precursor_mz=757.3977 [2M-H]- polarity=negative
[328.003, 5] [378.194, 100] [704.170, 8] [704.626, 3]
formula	C21H25N5O2
instrument	Bruker timsTOF Pro 2
collision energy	stepped 20/40/60 eV
ccs	271.8
